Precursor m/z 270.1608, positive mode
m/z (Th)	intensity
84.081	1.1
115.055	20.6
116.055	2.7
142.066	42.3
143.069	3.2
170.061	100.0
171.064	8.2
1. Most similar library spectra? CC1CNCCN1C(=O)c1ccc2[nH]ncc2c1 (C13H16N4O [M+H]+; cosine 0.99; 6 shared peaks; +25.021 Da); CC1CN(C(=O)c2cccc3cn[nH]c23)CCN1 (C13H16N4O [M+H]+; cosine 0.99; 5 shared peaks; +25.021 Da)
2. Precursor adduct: [M+H]+
3. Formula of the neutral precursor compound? C16H19N3O
4. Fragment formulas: 170.061 C11H8NO+, 142.066 C10H8N+
5. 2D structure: c12cccc(C(=O)N3CCCC(N)C3)c1nc(C)cc2
6. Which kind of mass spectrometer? Bruker timsTOF Pro 2
7. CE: 40 eV
8. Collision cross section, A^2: 160.8
